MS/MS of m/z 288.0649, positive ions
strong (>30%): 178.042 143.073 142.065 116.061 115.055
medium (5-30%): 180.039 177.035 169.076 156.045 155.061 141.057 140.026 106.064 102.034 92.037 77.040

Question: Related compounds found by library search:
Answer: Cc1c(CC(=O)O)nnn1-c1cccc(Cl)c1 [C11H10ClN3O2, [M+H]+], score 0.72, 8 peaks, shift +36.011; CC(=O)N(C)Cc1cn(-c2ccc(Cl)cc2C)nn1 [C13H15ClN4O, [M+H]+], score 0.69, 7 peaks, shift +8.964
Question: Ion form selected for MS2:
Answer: [M+H]+
Question: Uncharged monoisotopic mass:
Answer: 287.0574
Question: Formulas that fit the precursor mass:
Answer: C13H10ClN5O (+0.8 ppm), C7H14FN3O6S (-3.9 ppm), C11H15ClN3O2P (-4.9 ppm), C14H5N7O (+7.2 ppm); 44 CHNOPSFCl formulas within 10 ppm
Question: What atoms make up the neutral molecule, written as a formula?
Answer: C13H10ClN5O
Question: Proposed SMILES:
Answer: Cc1cc(Cl)ccc1NC(=O)c1ccc2nnnn2c1
Question: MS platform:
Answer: Bruker timsTOF Pro 2
Question: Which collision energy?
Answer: 60 eV
Question: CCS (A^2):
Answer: 167.8
